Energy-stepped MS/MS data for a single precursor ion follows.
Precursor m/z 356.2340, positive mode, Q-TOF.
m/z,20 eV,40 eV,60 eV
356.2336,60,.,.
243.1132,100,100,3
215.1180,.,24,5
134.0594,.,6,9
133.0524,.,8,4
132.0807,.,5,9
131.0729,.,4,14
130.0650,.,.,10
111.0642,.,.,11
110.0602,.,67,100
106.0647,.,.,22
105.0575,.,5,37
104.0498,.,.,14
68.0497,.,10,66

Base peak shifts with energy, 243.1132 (C14H15N2O2+) first, then 110.0602 (C6H8NO+) at the top of the ramp.
adduct	[M+H]+
fragments	243.1132 C14H15N2O2+; 215.1180 C13H15N2O+; 131.0729 C9H9N+; 110.0602 C6H8NO+; 106.0647 C7H8N+; 105.0575 C7H7N+; 104.0498 C7H6N+; 68.0497 C4H6N+
formula	C21H29N3O2
smiles	Cc1ccc(C(=O)N2CC(C)CC(C)C2)cc1NCc1c(C)noc1C
